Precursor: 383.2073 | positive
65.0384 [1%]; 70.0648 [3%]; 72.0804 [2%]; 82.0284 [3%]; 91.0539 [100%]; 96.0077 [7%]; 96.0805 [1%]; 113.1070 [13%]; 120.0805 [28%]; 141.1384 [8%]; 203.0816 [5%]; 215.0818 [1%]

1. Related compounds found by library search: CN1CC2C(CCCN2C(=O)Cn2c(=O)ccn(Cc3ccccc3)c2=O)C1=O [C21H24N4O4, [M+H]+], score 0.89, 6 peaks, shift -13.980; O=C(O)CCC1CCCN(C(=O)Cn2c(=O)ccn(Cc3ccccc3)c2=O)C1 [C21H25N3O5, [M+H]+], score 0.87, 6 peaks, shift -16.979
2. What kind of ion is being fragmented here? [M+H]+
3. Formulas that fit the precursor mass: C13H30N6O5S (+0.5 ppm), C13H27F5N4O3 (-0.8 ppm), C21H26N4O3 (-1.2 ppm), C16H26F4N4O2 (+2.2 ppm); 31 CHNOPSFCl formulas within 5 ppm
4. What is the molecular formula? C21H26N4O3
5. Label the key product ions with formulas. 203.0816 C11H11N2O2+, 141.1384 C8H17N2+, 120.0805 C8H10N+, 113.1070 C6H13N2+, 96.0077 C4H2NO2+, 91.0539 C7H7+, 82.0284 C4H4NO+, 70.0648 C4H8N+
6. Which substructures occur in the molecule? amide; tertiary amine; benzene ring; pyrrolidine; pyrimidine
7. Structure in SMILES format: O=C(Cn1c(=O)ccn(Cc2ccccc2)c1=O)N1CCC(N2CCCC2)C1
8. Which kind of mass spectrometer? Orbitrap ID-X
9. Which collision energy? NCE 60%
